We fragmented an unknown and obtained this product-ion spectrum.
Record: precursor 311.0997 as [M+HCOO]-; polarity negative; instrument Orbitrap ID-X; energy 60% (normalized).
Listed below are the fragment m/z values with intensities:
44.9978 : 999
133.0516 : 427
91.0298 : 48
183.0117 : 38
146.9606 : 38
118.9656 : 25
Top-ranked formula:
C11H14N4O4
Propose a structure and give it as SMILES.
Nc1ncnc2c1ccn2C1OC(CO)C(O)C1O
Putative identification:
tubercidin
Organism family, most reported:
Streptomycetaceae
